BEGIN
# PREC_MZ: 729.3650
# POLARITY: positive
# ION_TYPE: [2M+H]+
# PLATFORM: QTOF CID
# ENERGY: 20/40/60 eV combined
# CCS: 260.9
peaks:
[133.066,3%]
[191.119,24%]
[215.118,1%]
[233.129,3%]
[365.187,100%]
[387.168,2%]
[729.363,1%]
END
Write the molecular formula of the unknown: C22H24N2O3
Identify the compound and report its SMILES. C1CCCN(c2cccc(NC(=O)CC3CCOc4ccccc43)c2)C1=O
